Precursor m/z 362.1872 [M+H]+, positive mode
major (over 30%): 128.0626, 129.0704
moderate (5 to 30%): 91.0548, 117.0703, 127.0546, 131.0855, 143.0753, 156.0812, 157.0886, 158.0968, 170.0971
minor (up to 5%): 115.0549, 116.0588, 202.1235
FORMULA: C22H23N3O2
SMILES: c1ccc(-c2noc(CN3CCOC4(CCc5ccccc54)C3)n2)c(C)c1
INSTRUMENT: Bruker timsTOF Pro 2
COLLISION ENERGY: 60 eV
CCS: 191.6
